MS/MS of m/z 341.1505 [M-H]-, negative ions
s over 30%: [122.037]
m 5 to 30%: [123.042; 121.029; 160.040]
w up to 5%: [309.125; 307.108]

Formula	C19H22N2O4
Fragments	309.125 C18H17N2O3-, 160.040 C9H6NO2-, 122.037 C7H6O2-, 121.029 C7H5O2-
Smiles	COc1cc(C)cc(C(=O)NCc2ccc(C(=O)N(C)C)cc2)c1O
Name	N-{[4-(dimethylcarbamoyl)phenyl]methyl}-2-hydroxy-3-methoxy-5-methylbenzamide
Instrument	Bruker timsTOF Pro 2
Collision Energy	60 eV
Ccs	194.8
